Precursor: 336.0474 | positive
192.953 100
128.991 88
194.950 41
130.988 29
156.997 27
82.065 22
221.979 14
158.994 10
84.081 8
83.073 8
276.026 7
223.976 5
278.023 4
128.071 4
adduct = [M+H]+
candidate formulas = C12H13ClF2N3O2P (-0.2 ppm), C12H14ClNO8 (-2.0 ppm), C13H15ClFNO4S (+2.1 ppm), C9H11FN5O6P (-8.9 ppm); 96 CHNOPSFCl formulas within 10 ppm
formula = C13H15ClFNO4S
precursor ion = C13H16ClFNO4S+
fragments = 192.953 C6H3ClFO2S+; 128.991 C6H3ClF+; 82.065 C5H8N+
diagnostic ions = 84.081 = tetrahydropyridinium (piperidine type)
name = methyl 1-(3-chloro-4-fluorobenzenesulfonyl)piperidine-4-carboxylate
smiles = COC(=O)C1CCN(S(=O)(=O)c2ccc(F)c(Cl)c2)CC1
instrument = Bruker timsTOF Pro 2
collision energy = 40 eV
ccs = 166.6
